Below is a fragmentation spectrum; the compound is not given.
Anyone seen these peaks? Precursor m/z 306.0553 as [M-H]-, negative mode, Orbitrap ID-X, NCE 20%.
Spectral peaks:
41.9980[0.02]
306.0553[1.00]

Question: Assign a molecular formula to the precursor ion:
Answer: C13H12N3O4S-
Question: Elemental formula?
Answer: C13H13N3O4S
Question: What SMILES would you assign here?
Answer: N1(S(=O)(=O)c2c[nH]c(=O)[nH]c2=O)CCc2ccccc2C1
